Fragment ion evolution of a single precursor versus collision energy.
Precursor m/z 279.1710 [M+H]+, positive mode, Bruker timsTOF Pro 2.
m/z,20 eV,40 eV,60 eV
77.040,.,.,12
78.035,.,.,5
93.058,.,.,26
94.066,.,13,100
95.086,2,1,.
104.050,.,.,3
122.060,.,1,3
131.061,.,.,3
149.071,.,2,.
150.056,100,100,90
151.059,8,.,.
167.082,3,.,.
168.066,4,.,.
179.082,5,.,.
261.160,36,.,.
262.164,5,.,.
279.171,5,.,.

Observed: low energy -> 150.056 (C8H8NO2+) base peak; high energy -> 94.066 (C6H8N+) base peak.
Fragments	261.160 C15H21N2O2+, 150.056 C8H8NO2+, 94.066 C6H8N+, 93.058 C6H7N+
Formula	C15H22N2O3
Smiles	Cc1cc(C)c(C(=O)NCC(O)C2CCCC2)c(=O)[nH]1
Name	N-(2-cyclopentyl-2-hydroxyethyl)-4,6-dimethyl-2-oxo-1,2-dihydropyridine-3-carboxamide
